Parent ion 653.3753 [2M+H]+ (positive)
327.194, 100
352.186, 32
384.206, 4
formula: C17H22N6O
rdbe: 10
instrument: Bruker timsTOF Pro 2
collision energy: 20 eV
ccs: 246.2
